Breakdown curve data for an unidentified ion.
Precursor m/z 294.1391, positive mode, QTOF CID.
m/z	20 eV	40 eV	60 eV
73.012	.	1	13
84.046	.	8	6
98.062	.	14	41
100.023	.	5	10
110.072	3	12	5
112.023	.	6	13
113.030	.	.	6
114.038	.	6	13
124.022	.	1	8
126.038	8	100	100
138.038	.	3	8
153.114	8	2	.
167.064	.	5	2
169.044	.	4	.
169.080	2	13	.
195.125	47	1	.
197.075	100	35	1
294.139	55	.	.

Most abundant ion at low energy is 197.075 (C9H13N2OS+); at high energy it is 126.038 (C6H8NS+).
adduct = [M+H]+
formula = C13H19N5OS
smiles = Cc1csc(C2CN(Cc3nnc(C)n3C)CCO2)n1
